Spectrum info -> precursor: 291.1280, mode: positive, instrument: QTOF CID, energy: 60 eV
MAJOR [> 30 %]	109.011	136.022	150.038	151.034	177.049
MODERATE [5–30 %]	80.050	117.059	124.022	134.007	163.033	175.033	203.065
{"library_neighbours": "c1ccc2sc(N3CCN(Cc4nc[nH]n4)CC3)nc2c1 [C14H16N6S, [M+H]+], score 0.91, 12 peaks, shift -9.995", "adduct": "[M+H]+", "candidate_formulas": "C14H18N4OS (+2.0 ppm), C13H20ClFN2O2 (+3.4 ppm), C12H23N2O2PS (-3.7 ppm), C14H15FN4O2 (+9.7 ppm); 29 CHNOPSFCl formulas within 10 ppm", "formula": "C14H18N4OS", "fragments": "177.049 C9H9N2S+; 175.033 C9H7N2S+; 163.033 C8H7N2S+; 151.034 C7H7N2S+; 136.022 C7H6NS+", "smiles": "CNC(=O)CN1CCN(c2nc3ccccc3s2)CC1"}
